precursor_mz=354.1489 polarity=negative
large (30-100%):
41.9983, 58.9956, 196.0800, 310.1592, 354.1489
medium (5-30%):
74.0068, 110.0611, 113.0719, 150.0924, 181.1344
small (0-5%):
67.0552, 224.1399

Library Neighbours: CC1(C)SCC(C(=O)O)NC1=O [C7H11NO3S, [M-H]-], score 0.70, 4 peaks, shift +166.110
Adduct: [M-H]-
Neutral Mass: 355.1566
Candidate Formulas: C19H21F4NO (+0.7 ppm), C16H25N3O4S (-1.1 ppm), C11H26ClN7O2S (+1.3 ppm), C16H31ClFNS2 (-2.5 ppm), C16H23ClFN5O (-3.8 ppm); 28 CHNOPSFCl formulas within 5 ppm
Formula: C16H25N3O4S
Fragments: 310.1592 C15H24N3O2S-, 196.0800 C10H14NOS-, 181.1344 C10H17N2O-, 150.0924 C9H12NO-, 110.0611 C6H8NO-, 74.0068 C2H4NS-, 58.9956 C2H3S-, 41.9983 CNO-
Smiles: O=C(NC1CSC(C(=O)O)C1)C1CCN(C(=O)N2CCCC2)CC1
Instrument: Orbitrap ID-X, MSn scans merged into one pseudo-MS2
Collision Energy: stepped or merged NCE 20/30/40/60
